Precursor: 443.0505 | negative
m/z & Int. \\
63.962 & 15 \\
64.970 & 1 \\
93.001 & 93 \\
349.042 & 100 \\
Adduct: [M-H]-
Formula: C18H21ClN2O5S2
Fragments: 349.042 C16H14ClN2O3S-, 93.001 C2H5O2S-, 63.962 O2S-
Smiles: CCS(=O)(=O)N1CCCc2cc(NS(=O)(=O)c3cc(Cl)ccc3OC)ccc21
Instrument: Orbitrap ID-X
Collision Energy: 30% (normalized)
